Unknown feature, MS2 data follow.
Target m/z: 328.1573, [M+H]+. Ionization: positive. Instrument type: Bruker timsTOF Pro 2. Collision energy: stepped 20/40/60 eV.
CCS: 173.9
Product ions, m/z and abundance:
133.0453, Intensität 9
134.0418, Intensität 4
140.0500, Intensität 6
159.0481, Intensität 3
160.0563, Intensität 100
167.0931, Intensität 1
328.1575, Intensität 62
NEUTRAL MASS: 327.1495
PRECURSOR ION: C17H19FN5O+
FRAGMENTS: 160.0563 C10H7FN+; 159.0481 C10H6FN+; 140.0500 C10H6N+
FORMULA: C17H18FN5O
RDBE: 11
GROUPS: tertiary amine, benzene ring, pyridine, piperidine, aryl fluoride
SMILES: O=c1nc(C2CCCN(Cc3cc(F)cc4cccnc34)C2)[nH][nH]1
